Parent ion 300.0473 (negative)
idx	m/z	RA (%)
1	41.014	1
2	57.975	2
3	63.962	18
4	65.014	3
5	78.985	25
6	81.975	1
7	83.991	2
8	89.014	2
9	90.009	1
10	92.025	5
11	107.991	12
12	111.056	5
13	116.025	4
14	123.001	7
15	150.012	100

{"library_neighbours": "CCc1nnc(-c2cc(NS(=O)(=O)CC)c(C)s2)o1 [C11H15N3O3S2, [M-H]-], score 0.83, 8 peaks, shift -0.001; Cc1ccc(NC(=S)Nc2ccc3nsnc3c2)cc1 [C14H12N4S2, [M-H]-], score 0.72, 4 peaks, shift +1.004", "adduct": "[M-H]-", "neutral_mass": "301.0555", "formula": "C11H15N3O3S2", "fragments": "150.012 C6H4N3S-, 78.985 CH3O2S-, 63.962 O2S-", "smiles": "Cc1sc(-c2nnc(C(C)C)o2)cc1NS(C)(=O)=O", "name": "N-{2-METHYL-5-[5-(PROPAN-2-YL)-1,3,4-OXADIAZOL-2-YL]THIOPHEN-3-YL}METHANESULFONAMIDE", "instrument": "Orbitrap ID-X", "collision_energy": "NCE 60%"}
